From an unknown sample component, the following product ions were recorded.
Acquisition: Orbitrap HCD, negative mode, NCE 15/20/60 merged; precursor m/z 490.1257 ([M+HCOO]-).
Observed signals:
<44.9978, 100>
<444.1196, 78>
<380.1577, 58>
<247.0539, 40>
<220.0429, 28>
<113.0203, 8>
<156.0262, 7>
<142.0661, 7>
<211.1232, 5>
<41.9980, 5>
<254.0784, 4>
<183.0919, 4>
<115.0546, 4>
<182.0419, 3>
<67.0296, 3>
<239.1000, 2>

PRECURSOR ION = C23H22F2N3O5S-
FRAGMENTS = 444.1196 C22H20F2N3O3S-; 380.1577 C22H20F2N3O-; 211.1232 C14H15N2-; 156.0262 C7H4F2NO-; 142.0661 C10H8N-
DIAGNOSTIC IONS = 41.9980 = cyanate
FORMULA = C22H21F2N3O3S
SMILES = CC1=C(c2ccccc2)S(=O)(=O)N=C1N1CCCN(C(=O)c2cc(F)cc(F)c2)CC1
NAME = (3,5-DIFLUOROPHENYL)[4-(4-METHYL-1,1-DIOXIDO-5-PHENYL-3-ISOTHIAZOLYL)-1,4-DIAZEPAN-1-YL]METHANONE
